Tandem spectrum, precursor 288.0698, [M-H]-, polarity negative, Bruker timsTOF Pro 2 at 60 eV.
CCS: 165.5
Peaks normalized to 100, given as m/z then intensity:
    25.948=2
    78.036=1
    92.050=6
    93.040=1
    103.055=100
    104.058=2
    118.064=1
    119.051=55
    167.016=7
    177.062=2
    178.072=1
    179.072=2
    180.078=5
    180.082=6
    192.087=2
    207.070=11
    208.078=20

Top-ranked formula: C15H15NO3S
Top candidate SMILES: C=Cc1ccc(S(=O)(=O)Nc2ccccc2OC)cc1
Identify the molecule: 4-ethenyl-N-(2-methoxyphenyl)benzene-1-sulfonamide
